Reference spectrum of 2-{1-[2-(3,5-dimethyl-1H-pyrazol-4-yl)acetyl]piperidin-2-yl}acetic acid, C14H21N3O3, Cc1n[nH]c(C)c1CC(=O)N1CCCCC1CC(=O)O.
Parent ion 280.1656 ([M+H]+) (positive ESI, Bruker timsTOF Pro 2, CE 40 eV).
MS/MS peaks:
**+++ (above 30% of base peak)** 109.0764 [C6H9N2+] 84.0812 [C5H10N+]
**++ (5-30%)** 144.1023 [C7H14NO2+]
**+ (below 5%)** 137.0715 [C7H9N2O+] 68.0501 [C4H6N+]
CCS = 168.7
